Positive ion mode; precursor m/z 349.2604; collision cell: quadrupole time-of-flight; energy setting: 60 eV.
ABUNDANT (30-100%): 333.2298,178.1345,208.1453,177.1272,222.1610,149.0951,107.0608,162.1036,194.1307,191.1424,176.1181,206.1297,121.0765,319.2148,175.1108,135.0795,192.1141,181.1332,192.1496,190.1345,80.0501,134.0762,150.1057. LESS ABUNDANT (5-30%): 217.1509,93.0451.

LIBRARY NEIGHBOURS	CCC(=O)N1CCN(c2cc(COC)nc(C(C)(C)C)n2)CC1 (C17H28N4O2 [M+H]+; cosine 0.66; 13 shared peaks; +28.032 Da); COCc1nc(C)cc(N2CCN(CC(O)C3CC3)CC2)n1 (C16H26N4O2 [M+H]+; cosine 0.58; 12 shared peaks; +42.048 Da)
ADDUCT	[M+H]+
FORMULA	C19H32N4O2
SMILES	COCc1cc(N2CCN(CC3CCOC3)CC2)nc(C(C)(C)C)n1
NAME	2-tert-butyl-4-(methoxymethyl)-6-{4-[(oxolan-3-yl)methyl]piperazin-1-yl}pyrimidine
